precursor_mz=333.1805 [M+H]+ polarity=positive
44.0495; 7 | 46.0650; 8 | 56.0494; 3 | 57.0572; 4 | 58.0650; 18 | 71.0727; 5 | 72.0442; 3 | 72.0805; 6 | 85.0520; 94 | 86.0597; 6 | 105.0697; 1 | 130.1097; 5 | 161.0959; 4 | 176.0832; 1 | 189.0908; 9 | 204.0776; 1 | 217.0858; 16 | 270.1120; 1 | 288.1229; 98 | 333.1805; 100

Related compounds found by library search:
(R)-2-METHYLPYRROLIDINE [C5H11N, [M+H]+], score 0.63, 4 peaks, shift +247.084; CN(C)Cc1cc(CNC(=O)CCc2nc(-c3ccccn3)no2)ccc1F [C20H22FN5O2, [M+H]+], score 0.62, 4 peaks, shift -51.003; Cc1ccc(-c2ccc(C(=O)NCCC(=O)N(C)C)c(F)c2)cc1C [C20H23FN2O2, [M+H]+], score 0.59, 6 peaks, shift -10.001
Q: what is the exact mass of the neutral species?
332.1736
Candidate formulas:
C18H24N2O4 (-1.2 ppm), C9H23F3N8S (+4.1 ppm), C15H25FN2O5 (-4.6 ppm); 20 CHNOPSFCl formulas within 5 ppm
Formula:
C18H24N2O4
Assigned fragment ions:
288.1229 C16H18NO4+; 217.0858 C13H13O3+; 189.0908 C12H13O2+; 86.0597 C4H8NO+; 85.0520 C4H7NO+; 58.0650 C3H8N+; 46.0650 C2H8N+; 44.0495 C2H6N+
Is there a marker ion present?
58.0650 = dimethyliminium
Please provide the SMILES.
c1(C)c(OCC(=O)NCCN(C)C)ccc2c(C)c(C)c(=O)oc12
Name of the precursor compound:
N-[2-(dimethylamino)ethyl]-2-[(3,4,8-trimethyl-2-oxo-2H-chromen-7-yl)oxy]acetamide
MS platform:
Orbitrap ID-X
CE:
NCE 20/30/60 merged
